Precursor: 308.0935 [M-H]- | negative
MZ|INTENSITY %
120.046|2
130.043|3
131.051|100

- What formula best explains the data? C18H15NO4
- Interpreted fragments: 131.051 C9H7O-, 130.043 C9H6O-
- how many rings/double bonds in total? 12
- Functional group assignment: carboxylic acid; amide; benzene ring; furan
- SMILES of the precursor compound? O=C(O)c1ccc(C(=O)NCCc2cc3ccccc3o2)cc1
- Compound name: 4-{[2-(1-benzofuran-2-yl)ethyl]carbamoyl}benzoic acid
- Instrument: Bruker timsTOF Pro 2
- Collision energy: 40 eV
- CCS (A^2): 189.2
